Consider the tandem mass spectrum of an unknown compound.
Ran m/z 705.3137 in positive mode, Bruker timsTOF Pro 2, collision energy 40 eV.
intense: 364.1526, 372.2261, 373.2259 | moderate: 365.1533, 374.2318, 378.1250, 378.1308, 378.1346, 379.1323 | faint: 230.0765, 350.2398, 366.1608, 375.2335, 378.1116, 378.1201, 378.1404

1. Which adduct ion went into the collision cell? [2M+Na]+
2. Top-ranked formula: C20H23NO4
3. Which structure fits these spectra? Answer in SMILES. COc1ccc(OCC(=O)NCCOc2ccc3c(c2)CCC3)cc1
4. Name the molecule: N-[2-(2,3-dihydro-1H-inden-5-yloxy)ethyl]-2-(4-methoxyphenoxy)acetamide
